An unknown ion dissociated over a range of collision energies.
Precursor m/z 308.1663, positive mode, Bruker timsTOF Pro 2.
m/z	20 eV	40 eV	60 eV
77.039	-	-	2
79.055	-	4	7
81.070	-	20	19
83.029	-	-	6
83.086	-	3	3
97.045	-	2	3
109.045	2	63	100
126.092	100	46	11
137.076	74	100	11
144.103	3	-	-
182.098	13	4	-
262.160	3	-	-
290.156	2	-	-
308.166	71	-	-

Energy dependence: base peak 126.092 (C7H12NO+) at low CE -> 109.045 (C7H6F+) at high CE.
{"adduct": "[M+H]+", "fragments": "182.098 C10H13FNO+, 137.076 C9H10F+, 126.092 C7H12NO+, 109.045 C7H6F+, 81.070 C6H9+", "formula": "C17H22FNO3", "smiles": "CC(C)(C(=O)NC1CCC(C(=O)O)CC1)c1cccc(F)c1"}
